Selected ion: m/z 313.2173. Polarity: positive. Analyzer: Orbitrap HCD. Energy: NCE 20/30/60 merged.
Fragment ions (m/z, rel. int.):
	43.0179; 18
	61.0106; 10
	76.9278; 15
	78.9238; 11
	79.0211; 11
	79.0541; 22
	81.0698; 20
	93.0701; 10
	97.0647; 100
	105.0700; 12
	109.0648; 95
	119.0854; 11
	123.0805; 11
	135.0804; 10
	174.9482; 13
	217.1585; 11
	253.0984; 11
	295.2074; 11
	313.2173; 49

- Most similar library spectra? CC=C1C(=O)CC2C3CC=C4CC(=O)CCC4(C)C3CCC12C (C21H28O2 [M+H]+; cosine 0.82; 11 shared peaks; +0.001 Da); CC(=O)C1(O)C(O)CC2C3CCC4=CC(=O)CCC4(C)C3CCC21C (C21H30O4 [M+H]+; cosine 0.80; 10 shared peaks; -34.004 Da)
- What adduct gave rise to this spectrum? [M+H]+
- What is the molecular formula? C21H28O2
- Main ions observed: 109.0648 C7H9O+; 97.0647 C6H9O+; 79.0541 C6H7+
- Compound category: Steroids and steroid derivatives / Oxosteroids
- Structure, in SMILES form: CC(=O)C1=CCC2C3CCC4=CC(=O)CCC4(C)C3CCC12C
- What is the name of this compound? 16-Dehydroprogesterone
